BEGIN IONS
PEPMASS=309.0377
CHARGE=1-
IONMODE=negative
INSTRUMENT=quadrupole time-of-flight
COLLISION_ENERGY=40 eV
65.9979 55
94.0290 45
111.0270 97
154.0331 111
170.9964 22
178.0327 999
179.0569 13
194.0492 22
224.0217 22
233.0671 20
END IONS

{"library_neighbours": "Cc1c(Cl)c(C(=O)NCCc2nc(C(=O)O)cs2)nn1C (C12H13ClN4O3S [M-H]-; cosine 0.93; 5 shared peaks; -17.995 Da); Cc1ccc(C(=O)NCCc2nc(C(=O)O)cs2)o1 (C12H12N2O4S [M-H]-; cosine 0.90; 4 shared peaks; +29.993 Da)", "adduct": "[M-H]-", "neutral_mass": "310.0446", "candidate_formulas": "C13H6N6O4 (-0.2 ppm), C13H14N2O3S2 (+1.3 ppm), C13H17ClF2S2 (+6.9 ppm); 84 CHNOPSFCl formulas within 10 ppm", "formula": "C13H14N2O3S2", "fragments": "154.0331 C7H8NOS-; 111.0270 C6H7S-", "smiles": "CCc1ccc(C(=O)NCCc2nc(C(=O)O)cs2)s1"}
